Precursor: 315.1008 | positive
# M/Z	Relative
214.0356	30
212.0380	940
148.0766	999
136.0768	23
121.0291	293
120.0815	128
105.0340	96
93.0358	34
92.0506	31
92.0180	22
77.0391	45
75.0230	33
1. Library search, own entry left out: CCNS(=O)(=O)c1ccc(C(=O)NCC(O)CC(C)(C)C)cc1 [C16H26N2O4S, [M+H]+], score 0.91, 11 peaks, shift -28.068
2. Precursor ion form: [M+H]+
3. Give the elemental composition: C13H18N2O5S
4. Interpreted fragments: 212.0380 C9H10NO3S+, 148.0766 C9H10NO+, 120.0815 C8H10N+
5. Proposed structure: CCNS(=O)(=O)c1ccc(C(=O)NCCC(=O)OC)cc1
6. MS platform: Bruker timsTOF Pro 2
7. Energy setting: 40 eV
8. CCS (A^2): 177.4
